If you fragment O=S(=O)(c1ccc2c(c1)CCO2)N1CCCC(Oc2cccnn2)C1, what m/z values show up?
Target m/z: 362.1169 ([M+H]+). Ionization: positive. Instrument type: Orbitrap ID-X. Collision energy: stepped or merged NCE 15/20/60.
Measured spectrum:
strong (>30%): 147.0551 [C8H7N2O+] 266.0850 [C13H16NO3S+]
medium (5-30%): 91.0539 [C7H7+] 135.0439 137.0596 183.0113 [C8H7O3S+] 212.0378 [C9H10NO3S+]
weak (<5%): 82.0649 [C5H8N+]
